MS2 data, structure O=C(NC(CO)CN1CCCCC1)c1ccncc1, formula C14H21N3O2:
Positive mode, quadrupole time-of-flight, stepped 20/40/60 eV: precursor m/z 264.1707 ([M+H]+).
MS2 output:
major (over 30%) | 264.1711 [C14H22N3O2+], 179.0820 [C9H11N2O2+], 106.0291 [C6H4NO+], 78.0337 [C5H4N+]
moderate (5 to 30%) | 105.0451 [C6H5N2+], 86.0963 [C5H12N+], 98.0968 [C6H12N+], 131.0604 [C8H7N2+]
minor (up to 5%) | 133.0767 [C8H9N2+], 246.1606 [C14H20N3O+], 124.1122 [C8H14N+], 161.0711 [C9H9N2O+]
